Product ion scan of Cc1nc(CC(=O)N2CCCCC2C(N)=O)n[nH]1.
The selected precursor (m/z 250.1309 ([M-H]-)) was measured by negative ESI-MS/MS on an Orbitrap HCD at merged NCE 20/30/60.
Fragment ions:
# M/Z	Abund	Ion
41.9981	88	CNO-
82.0406	199	C3H4N3-
96.0563	251	C4H6N3-
112.0513	97	C4H6N3O-
120.0438	110	C5H4N4-
121.0516	72	C5H5N4-
122.0356	948	C5H4N3O-
139.0621	64	C5H7N4O-
153.0664	76	C7H9N2O2-
232.1199	1000	C11H14N5O-
233.1038	86	C11H13N4O2-
250.1305	296	C11H16N5O2-
